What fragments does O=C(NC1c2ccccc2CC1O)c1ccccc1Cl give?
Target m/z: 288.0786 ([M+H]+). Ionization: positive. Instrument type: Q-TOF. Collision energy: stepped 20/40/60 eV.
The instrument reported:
156.0222   999
138.9948   426
133.0649   966
115.0537   93
110.9993   167
105.0705   387
103.0544   112
91.0538   71
79.0551   151
77.0388   239
75.0221   31
65.0370   23
